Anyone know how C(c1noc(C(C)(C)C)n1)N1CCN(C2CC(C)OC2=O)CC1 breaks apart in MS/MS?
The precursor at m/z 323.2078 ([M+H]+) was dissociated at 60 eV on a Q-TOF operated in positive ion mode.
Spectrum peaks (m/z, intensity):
strong (>30%): 98.0846
medium (5-30%): 70.0654 82.0654 83.0606 97.0769
weak (<5%): 68.0499 109.0767
CCS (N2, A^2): 180.5
